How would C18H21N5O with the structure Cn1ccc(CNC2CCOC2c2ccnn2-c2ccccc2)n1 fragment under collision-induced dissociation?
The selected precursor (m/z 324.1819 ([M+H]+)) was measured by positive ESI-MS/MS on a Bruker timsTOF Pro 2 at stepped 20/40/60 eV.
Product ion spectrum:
95.0614 ... 1.000 = C5H7N2+
167.0739 ... 0.129 = C12H9N+
168.0813 ... 0.194 = C12H10N+
195.0925 ... 0.120 = C13H11N2+
213.1035 ... 0.175 = C13H13N2O+
294.1721 ... 0.281 = C17H20N5+
306.1722 ... 0.341 = C18H20N5+
324.1827 ... 0.145 = C18H22N5O+
CCS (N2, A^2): 175.2
